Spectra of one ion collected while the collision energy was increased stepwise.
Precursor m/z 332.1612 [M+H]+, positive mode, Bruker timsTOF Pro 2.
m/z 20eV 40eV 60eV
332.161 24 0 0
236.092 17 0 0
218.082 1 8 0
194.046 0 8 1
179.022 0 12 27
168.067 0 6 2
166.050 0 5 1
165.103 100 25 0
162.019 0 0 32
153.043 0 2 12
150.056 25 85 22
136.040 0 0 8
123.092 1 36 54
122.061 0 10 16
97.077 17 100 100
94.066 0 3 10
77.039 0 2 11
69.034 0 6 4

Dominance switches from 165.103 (C9H13N2O+) to 97.077 (C5H9N2+) across the collision energy range.
Q: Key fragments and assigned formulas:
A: 236.092 C12H14NO4+, 165.103 C9H13N2O+, 162.019 C8H4NO3+, 150.056 C8H8NO2+, 123.092 C7H11N2+, 122.061 C7H8NO+, 97.077 C5H9N2+, 94.066 C6H8N+
Q: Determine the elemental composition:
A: C17H21N3O4
Q: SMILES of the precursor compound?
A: COc1cc(C(=O)O)ccc1NC(=O)CC(C)n1nc(C)cc1C
